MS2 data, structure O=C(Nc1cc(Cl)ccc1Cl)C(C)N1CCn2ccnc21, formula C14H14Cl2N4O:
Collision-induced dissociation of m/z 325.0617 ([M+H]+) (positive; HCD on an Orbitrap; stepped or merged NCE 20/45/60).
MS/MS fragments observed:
69.0447 (3, C3H5N2+), 108.0556 (3, C5H6N3+), 109.0634 (16, C5H7N3+), 110.0712 (100, C5H8N3+), 122.0713 (5, C6H8N3+), 136.0868 (27, C7H10N3+), 146.0601 (3, C9H8NO+), 152.0263 (3, C8H7ClN+), 153.0340 (8), 159.9716 (2, C6H4Cl2N+), 188.0029 (13, C8H8Cl2N+), 325.0616 (88, C14H15Cl2N4O+)
